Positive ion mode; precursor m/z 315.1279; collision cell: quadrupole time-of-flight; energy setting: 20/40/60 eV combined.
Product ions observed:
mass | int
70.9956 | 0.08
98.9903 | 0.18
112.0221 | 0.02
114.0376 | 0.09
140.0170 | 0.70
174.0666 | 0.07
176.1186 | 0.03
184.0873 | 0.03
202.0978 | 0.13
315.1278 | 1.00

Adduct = [M+H]+
Formula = C16H18N4OS
Smiles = C(=O)(Nc1nc2cc(C)ccc2n1CC)c1nc(C)sc1C
